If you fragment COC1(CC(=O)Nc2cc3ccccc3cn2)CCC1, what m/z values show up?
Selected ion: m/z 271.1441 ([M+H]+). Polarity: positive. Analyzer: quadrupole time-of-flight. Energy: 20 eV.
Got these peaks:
mz & int & assignment \\
271.145 & 39.2 & C16H19N2O2+ \\
239.118 & 100.0 & C15H15N2O+ \\
221.108 & 34.4 & C15H13N2+ \\
171.056 & 58.8 & C10H7N2O+ \\
145.076 & 36.4 & C9H9N2+ \\
85.065 & 8.3 & C5H9O+ \\
